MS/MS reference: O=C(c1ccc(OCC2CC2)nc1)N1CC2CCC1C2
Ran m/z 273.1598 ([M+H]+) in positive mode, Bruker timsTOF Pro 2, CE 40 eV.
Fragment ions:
219.114:77[C12H15N2O2+] 176.072:9[C10H10NO2+] 139.051:17 124.040:10[C6H6NO2+] 122.024:100[C6H4NO2+] 98.097:9[C6H12N+] 94.029:6[C5H4NO+] 81.070:9[C6H9+]
Collision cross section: 170.5
